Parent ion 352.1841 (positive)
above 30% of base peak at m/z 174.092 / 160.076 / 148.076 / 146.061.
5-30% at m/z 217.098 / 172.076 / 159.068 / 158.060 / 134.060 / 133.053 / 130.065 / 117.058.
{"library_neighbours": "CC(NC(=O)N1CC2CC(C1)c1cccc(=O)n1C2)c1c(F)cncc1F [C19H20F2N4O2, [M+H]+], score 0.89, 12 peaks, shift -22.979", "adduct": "[M+H]+", "neutral_mass": "351.1758", "candidate_formulas": "C21H25N3S (-0.3 ppm), C18H23F2N3O2 (+2.8 ppm), C15H30ClN3O2S (+6.0 ppm), C13H26FN5O3S (+7.9 ppm), C16H22F5N3 (+9.8 ppm); 41 CHNOPSFCl formulas within 10 ppm", "formula": "C18H23F2N3O2", "groups": "urea, pyridine, piperidine", "smiles": "O=C(NC1CCC(F)(F)CC1)N1CC2CC(C1)c1cccc(=O)n1C2", "instrument": "Bruker timsTOF Pro 2", "collision_energy": "60 eV", "ccs": "179.9"}
